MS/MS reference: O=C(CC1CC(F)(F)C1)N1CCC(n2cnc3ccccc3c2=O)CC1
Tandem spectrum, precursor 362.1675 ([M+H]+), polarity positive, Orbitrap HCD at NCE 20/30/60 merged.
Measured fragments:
55.0540 (I=15) [C4H7+] | 56.0492 (I=18) [C3H6N+] | 67.0539 (I=12) [C5H7+] | 82.0648 (I=4) [C5H8N+] | 84.0804 (I=62) [C5H10N+] | 110.0597 (I=10) [C6H8NO+] | 130.0284 (I=3) [C8H4NO+] | 147.0550 (I=100) [C8H7N2O+] | 196.1131 (I=33) [C11H15FNO+] | 214.1038 (I=4) [C11H14F2NO+] | 216.1194 (I=21) [C11H16F2NO+] | 362.1669 (I=29) [C19H22F2N3O2+]
